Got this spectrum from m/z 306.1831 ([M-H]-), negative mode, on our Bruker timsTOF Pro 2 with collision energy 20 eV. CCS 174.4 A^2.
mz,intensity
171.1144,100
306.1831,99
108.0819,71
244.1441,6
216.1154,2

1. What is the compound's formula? C16H25N3O3
2. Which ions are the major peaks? 244.1441 C14H18N3O-, 171.1144 C8H15N2O2-, 108.0819 C7H10N-
3. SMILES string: C1(COC)(C(=O)NC)CCCN1C(=O)c1cc[nH]c1CCC
